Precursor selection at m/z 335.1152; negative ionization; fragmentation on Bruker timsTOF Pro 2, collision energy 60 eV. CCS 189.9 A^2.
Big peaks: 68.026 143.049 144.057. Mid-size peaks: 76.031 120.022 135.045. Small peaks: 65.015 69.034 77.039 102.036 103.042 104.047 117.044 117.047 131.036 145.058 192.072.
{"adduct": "[M+HCOO]-", "formula": "C14H15FN4O2", "smiles": "O=C(c1ccc(O)cc1F)N1CCC(n2ccnn2)CC1"}
